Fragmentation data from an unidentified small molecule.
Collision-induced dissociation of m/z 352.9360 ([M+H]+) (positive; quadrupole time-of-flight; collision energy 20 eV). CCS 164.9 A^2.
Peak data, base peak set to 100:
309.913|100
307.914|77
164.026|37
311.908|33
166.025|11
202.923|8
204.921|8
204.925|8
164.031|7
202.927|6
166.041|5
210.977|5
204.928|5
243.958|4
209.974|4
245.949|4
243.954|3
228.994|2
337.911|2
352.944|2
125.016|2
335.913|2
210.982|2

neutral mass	351.9284
precursor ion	C10H11BrClN2O3S+
fragments	307.914 C9H8BrClNO2S+
formula	C10H10BrClN2O3S
rdbe	6
smiles	NC(=O)C1(NS(=O)(=O)c2cc(Br)ccc2Cl)CC1
name	1-(5-bromo-2-chlorobenzenesulfonamido)cyclopropane-1-carboxamide
